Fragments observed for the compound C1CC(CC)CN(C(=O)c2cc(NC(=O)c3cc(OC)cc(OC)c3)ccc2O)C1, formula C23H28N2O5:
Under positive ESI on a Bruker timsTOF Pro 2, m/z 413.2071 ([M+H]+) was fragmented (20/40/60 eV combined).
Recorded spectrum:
114.1283   17; 122.0368   7; 137.0603   12; 165.0554   34; 300.0878   33; 413.2093   100
Collision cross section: 206.4
